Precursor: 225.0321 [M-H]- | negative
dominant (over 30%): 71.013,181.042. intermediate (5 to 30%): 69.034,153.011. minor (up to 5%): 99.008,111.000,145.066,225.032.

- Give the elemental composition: C11H11ClO3
- Loss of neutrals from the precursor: CO2 (carbon dioxide) to 181.042
- How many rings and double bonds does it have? 6
- Substructures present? carboxylic acid, alcohol, benzene ring, aryl chloride
- Can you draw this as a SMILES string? O=C(O)C1CC(O)(c2cccc(Cl)c2)C1
- Which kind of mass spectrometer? Orbitrap ID-X
- CE: NCE 30
